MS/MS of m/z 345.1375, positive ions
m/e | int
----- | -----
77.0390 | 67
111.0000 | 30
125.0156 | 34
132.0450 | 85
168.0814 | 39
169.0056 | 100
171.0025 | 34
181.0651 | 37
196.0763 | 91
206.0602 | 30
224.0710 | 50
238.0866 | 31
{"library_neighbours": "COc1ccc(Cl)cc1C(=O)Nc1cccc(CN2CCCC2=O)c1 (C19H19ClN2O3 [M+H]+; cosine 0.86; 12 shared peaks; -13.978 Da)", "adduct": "[M+H]+", "formula": "C19H21ClN2O2", "precursor_ion": "C19H22ClN2O2+", "fragments": "224.0710 C14H10NO2+; 196.0763 C13H10NO+; 169.0056 C8H6ClO2+; 132.0450 C8H6NO+; 77.0390 C6H5+", "diagnostic_ions": "125.0156 = chlorobenzyl, 77.0390 = phenyl", "smiles": "COc1ccc(Cl)cc1C(=O)Nc1cccc(CN2CCCC2)c1", "instrument": "Bruker timsTOF Pro 2", "collision_energy": "60 eV", "ccs": "189.8"}
